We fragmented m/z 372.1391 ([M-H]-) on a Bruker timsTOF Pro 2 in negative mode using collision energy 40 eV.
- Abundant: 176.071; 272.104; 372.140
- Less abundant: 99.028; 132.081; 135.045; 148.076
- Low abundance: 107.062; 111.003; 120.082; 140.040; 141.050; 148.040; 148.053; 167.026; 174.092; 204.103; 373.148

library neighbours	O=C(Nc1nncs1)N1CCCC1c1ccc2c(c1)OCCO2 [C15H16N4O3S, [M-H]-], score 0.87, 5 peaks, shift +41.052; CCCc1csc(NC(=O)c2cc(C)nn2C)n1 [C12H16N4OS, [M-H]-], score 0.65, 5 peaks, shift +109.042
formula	C19H23N3O3S
fragments	176.071 C10H10NO2-; 148.076 C9H10NO-; 135.045 C8H7O2-
smiles	CCCc1csc(NC(=O)N2CCCC2c2ccc3c(c2)OCCO3)n1
